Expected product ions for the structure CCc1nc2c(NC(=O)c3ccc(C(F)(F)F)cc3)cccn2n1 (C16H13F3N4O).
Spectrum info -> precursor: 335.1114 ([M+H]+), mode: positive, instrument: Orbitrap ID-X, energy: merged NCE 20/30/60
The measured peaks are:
335.1112 100 C16H14F3N4O+
317.1007 82 C16H12F3N4+
289.0696 11 C14H8F3N4+
263.0664 6
262.0585 27
173.0208 38 C8H4F3O+
145.0256 14 C7H4F3+
118.0396 8 C6H4N3+
